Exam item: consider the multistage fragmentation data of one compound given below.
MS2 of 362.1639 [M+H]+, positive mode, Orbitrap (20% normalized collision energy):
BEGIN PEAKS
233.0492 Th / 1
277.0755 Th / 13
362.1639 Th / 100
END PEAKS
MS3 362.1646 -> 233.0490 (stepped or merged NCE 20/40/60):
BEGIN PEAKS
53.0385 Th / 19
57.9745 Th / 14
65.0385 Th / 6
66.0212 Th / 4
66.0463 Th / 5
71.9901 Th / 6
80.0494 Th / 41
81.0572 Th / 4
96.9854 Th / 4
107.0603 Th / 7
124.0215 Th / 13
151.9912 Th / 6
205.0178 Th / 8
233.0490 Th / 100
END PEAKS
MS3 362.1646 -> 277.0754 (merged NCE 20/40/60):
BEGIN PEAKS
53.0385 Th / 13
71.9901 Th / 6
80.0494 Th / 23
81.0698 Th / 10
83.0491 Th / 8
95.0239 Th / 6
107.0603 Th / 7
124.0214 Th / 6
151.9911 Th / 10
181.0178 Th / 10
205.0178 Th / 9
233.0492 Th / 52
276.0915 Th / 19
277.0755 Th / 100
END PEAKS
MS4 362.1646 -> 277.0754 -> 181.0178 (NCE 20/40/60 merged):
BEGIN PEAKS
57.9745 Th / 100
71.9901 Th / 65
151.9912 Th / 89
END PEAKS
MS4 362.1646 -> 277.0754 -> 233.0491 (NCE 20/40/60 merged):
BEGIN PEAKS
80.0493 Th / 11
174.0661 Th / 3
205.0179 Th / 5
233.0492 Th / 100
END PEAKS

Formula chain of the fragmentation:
C17H24N5O2S+ -(C7H15NO)-> C10H9N4OS+
C17H24N5O2S+ -(C5H11N)-> C12H13N4O2S+ -(C6H8O)-> C6H5N4OS+
C17H24N5O2S+ -(C5H11N)-> C12H13N4O2S+ -(C2H4O)-> C10H9N4OS+
formula: C17H23N5O2S
smiles: O=C(CC1CCN(c2nnc(-c3ccon3)s2)CC1)NC1CCCC1
